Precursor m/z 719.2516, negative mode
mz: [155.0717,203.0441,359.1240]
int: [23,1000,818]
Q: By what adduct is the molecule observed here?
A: [2M-H]-
Q: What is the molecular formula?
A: C16H19F3N2O4
Q: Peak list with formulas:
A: 203.0441 C8H6F3N2O-
Q: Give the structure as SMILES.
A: Cc1nc(C(F)(F)F)ccc1C(=O)NCC(C(=O)O)C1CCOCC1
Q: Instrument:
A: Bruker timsTOF Pro 2
Q: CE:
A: 60 eV
Q: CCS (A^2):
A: 253.5
